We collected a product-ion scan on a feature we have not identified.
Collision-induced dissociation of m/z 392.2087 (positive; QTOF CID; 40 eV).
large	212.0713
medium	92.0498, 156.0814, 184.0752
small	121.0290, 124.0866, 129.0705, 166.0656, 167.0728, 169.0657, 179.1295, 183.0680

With [M+H]+ as the ion type, we get M = 392.2087 - 1.0073 = 391.2014.
Of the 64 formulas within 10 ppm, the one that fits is C22H25N5O2 (+1.5 ppm, RDBE 13).
So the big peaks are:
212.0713 C13H10NO2+, loss of C9H16N4
184.0752 C12H10NO+, loss of C10H16N4O
156.0814 C11H10N+, loss of C11H16N4O2
92.0498 C6H6N+, loss of C16H20N4O2
Fragments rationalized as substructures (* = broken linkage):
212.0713 *C(=O)c1cccc(OCc2cccnc2)c1
184.0752 *c1cccc(OCc2cccnc2)c1
92.0498 *Cc1cccnc1
Identity: 3-({3-[4-(5-ethyl-1H-1,2,4-triazol-3-yl)piperidine-1-carbonyl]phenoxy}methyl)pyridine, C22H25N5O2, structure CCc1nc(C2CCN(C(=O)c3cccc(OCc4cccnc4)c3)CC2)n[nH]1.
